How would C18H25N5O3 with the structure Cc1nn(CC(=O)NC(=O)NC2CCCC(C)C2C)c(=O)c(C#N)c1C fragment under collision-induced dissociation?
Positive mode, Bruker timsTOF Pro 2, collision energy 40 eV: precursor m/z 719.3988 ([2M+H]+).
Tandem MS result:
ABUNDANT (> 30 %): 190.0619 [C9H8N3O2+] / 207.0884 [C9H11N4O2+]. LESS ABUNDANT (5–30 %): 162.0673 [C8H8N3O+] / 233.0677 [C10H9N4O3+] / 250.0944 [C10H12N5O3+] / 360.2038 [C18H26N5O3+].
Ion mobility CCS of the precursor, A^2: 269.3
